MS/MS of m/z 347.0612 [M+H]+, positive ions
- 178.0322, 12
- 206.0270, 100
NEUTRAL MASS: 346.0543
CANDIDATE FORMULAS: C10H14F3N2O6P (-0.7 ppm), C17H15ClN2O2S (-1.0 ppm), C13H13F3N4S2 (+1.6 ppm), C11H17Cl2F5O2 (+3.9 ppm); 61 CHNOPSFCl formulas within 5 ppm
FORMULA: C17H15ClN2O2S
GROUPS: amide; benzene ring; pyridine; thiophene; aryl chloride
SMILES: Cc1cc2c(=O)n(CC(=O)Nc3cc(Cl)ccc3C)ccc2s1
INSTRUMENT: Orbitrap ID-X
COLLISION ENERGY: NCE 20%
